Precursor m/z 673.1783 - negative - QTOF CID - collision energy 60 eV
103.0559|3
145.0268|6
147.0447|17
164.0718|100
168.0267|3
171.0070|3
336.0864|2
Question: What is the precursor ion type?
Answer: [2M-H]-
Question: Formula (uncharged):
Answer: C17H14F3NO3
Question: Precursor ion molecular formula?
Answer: C34H27F6N2O6-
Question: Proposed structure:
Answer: O=C(Cc1cc(F)c(F)cc1F)NC(Cc1ccccc1)C(=O)O
